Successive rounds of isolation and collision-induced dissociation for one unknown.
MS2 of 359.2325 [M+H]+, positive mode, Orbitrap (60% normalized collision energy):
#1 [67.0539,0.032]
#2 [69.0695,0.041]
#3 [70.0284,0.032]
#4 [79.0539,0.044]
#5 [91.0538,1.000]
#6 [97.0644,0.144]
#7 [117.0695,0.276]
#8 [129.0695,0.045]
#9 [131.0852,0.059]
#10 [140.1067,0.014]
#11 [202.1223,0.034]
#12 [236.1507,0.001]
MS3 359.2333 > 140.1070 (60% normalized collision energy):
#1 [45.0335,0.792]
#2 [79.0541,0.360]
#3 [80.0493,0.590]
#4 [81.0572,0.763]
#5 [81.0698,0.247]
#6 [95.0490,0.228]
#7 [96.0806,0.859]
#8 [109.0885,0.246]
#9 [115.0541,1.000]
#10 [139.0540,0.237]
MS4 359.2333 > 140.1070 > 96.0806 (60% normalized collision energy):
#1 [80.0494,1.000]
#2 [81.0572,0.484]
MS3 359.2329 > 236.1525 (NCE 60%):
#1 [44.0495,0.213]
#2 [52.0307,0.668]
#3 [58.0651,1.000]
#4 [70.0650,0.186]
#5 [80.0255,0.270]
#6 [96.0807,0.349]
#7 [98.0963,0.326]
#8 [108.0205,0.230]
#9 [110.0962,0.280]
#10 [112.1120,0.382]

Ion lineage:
C21H31N2O3+ -(C13H17NO2)-> C8H14NO+ -(C2H4O)-> C6H10N+
C21H31N2O3+ -(C8H11O)-> C13H20N2O2+
Molecular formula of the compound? C21H30N2O3. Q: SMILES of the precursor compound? O=C(N1CCC(Cc2ccccc2)CC1)N1CCOC2(CCCOC2)C1.
